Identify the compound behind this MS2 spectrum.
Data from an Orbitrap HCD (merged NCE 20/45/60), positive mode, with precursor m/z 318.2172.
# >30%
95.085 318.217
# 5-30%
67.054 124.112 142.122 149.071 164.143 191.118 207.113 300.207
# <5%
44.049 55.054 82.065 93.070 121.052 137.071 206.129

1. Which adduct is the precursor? [M+H]+
2. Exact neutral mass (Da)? 317.2103
3. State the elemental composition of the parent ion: C18H28N3O2+
4. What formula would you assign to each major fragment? 191.118 C11H15N2O+; 124.112 C8H14N+; 95.085 C7H11+
5. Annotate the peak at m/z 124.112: C8H14N+
6. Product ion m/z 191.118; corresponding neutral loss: C7H13NO
7. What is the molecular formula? C18H27N3O2
8. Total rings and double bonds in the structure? 7
9. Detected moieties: alcohol; tertiary amine
10. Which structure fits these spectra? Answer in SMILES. O=c1ccc(C2CC2)nn1CC1CN(CC2(O)CCCCC2)C1
